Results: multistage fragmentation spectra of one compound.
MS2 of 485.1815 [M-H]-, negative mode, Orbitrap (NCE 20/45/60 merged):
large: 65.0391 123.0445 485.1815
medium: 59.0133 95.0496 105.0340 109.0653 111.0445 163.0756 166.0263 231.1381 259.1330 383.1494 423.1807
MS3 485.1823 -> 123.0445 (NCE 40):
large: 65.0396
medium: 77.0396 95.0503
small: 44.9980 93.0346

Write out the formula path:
C26H29O9- -(C19H22O7)-> C7H7O2-
Best-fit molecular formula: C26H30O9. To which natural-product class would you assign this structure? Terpenoids > Triterpenoids. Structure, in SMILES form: CC1(C)OC2CC(=O)OCC23C1C(=O)C(O)C1(C)C3CCC2(C)C(c3ccoc3)OC(=O)C3OC321. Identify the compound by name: Rutaevin. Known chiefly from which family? Rutaceae.
